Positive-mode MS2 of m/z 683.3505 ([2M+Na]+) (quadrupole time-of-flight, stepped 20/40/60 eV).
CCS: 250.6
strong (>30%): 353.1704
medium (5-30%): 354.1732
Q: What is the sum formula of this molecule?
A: C16H22N6O2
